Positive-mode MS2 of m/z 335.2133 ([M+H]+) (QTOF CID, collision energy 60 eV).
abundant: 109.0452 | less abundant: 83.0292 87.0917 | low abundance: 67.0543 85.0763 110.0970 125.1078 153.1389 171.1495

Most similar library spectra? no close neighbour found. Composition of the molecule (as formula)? C19H27FN2O2. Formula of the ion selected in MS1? C19H28FN2O2+. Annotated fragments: 109.0452 C7H6F+, 87.0917 C4H11N2+. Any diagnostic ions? 109.0452 = fluorobenzyl. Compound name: 3-(3-fluorophenyl)-1-[4-(2-hydroxycyclopentyl)piperazin-1-yl]-2-methylpropan-1-one. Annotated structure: CC(Cc1cccc(F)c1)C(=O)N1CCN(C2CCCC2O)CC1.
